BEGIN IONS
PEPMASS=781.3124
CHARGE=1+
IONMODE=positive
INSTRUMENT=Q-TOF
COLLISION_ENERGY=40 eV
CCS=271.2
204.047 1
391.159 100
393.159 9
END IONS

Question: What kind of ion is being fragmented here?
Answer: [2M+H]+
Question: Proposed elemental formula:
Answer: C22H22N4OS
Question: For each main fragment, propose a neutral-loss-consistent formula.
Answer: 391.159 C22H23N4OS+
Question: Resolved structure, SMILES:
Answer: Cc1cc(C)c2c(C)c(C(=O)N(C)Cc3cnn(-c4ccccc4)c3)sc2n1
